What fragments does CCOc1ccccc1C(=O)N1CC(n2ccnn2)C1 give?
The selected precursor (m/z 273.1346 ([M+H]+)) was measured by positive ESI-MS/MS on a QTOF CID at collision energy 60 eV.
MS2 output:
**major (over 30%)** 77.0392 [C6H5+] 93.0341 [C6H5O+] 121.0288 [C7H5O2+]
**moderate (5 to 30%)** 65.0393 [C5H5+] 91.0545 [C7H7+] 103.0548 [C8H7+] 105.0339 [C7H5O+] 121.0650 [C8H9O+] 131.0496 [C9H7O+]
**minor (up to 5%)** 93.0704 [C7H9+]
